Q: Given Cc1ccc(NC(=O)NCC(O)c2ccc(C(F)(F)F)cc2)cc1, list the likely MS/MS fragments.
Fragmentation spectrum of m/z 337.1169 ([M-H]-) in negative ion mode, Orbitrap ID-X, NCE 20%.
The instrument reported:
230.042 999
202.047 365
41.998 233 CNO-
187.036 49
145.026 46
189.016 34
